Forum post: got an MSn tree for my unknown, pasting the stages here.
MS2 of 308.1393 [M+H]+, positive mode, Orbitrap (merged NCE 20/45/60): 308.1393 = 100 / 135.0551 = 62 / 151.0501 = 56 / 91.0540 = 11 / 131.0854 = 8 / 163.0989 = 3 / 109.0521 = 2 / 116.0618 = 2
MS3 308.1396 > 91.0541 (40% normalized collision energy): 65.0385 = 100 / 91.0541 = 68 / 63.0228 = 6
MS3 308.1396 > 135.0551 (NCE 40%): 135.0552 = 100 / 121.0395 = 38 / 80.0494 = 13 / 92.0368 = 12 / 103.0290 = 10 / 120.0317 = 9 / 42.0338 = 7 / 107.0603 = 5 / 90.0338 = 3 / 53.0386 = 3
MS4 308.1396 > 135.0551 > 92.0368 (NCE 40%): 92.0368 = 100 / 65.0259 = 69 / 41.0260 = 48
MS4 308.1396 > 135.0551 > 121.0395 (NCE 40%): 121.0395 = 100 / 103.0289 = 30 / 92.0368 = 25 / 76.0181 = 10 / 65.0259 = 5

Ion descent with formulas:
C18H18N3O2+ -(C11H11N3O2)-> C7H7+
Q: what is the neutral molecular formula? C18H17N3O2. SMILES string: Cn1ccc(-c2noc(C(c3ccccc3)C3CC3)n2)cc1=O.
